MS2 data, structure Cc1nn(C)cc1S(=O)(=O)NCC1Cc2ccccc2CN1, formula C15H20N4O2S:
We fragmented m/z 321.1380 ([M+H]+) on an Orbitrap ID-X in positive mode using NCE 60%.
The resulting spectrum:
+++ [>30%]: 105.070 [C8H9+] 117.070 [C9H9+] 129.070 [C10H9+] 130.065 [C9H8N+] 132.081 [C9H10N+]
++ [5-30%]: 42.034 [C2H4N+] 91.054 [C7H7+] 97.076 [C5H9N2+] 111.055 115.054 [C9H7+] 123.066 128.062 [C10H8+] 131.073 [C9H9N+] 144.081 [C10H10N+] 146.096 [C10H12N+] 159.022 [C5H7N2O2S+]
